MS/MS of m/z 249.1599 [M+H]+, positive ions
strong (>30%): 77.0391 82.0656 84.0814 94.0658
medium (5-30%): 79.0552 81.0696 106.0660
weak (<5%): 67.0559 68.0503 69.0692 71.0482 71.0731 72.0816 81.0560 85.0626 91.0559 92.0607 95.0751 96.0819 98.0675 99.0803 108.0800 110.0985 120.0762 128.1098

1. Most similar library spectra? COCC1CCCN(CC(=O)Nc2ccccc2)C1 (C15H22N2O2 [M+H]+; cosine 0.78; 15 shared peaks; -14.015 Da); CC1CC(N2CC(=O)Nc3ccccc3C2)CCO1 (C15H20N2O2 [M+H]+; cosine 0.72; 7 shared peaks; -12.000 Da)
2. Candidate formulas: C14H20N2O2 (+0.6 ppm), C7H20N8S (-2.2 ppm), C9H21ClN6 (+4.0 ppm); 7 CHNOPSFCl formulas within 10 ppm
3. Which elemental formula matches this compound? C14H20N2O2
4. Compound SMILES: CC(NCC(=O)Nc1ccccc1)C1CCCO1
5. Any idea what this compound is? 2-{[1-(oxolan-2-yl)ethyl]amino}-N-phenylacetamide
6. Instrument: Bruker timsTOF Pro 2
7. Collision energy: 60 eV
8. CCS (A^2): 161.0
